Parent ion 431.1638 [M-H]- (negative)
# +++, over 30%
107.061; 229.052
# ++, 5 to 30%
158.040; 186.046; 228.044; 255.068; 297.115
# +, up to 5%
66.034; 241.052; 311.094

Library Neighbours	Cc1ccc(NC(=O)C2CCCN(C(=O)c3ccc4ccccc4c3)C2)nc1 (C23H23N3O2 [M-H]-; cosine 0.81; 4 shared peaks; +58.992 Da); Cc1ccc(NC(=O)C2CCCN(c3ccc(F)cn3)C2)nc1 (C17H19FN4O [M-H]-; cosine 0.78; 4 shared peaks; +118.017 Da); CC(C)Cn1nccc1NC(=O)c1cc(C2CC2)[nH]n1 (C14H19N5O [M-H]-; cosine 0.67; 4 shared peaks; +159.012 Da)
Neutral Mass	432.1710
Candidate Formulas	C23H21FN6O2 (+0.2 ppm), C16H26F5N4O2P (-0.6 ppm), C21H30ClFO6 (-1.0 ppm); 93 CHNOPSFCl formulas within 5 ppm
Formula	C23H21FN6O2
Precursor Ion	C23H20FN6O2-
Smiles	Cc1cccc(NC(=O)C2CCCN(c3ncnc4onc(-c5ccc(F)cc5)c34)C2)n1
Instrument	Orbitrap ID-X
Collision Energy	NCE 60
